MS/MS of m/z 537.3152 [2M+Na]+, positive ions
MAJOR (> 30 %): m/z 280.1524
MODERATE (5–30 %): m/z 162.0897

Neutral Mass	257.1627
Formula	C13H23NO4
Fragments	280.1524 C13H23NNaO4+, 162.0897 C8H13NNaO+
Rdbe	3
Smiles	CCC(OC)C(=O)N1CCCCC1CCC(=O)O
Instrument	Bruker timsTOF Pro 2
Collision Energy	60 eV
Ccs	220.9
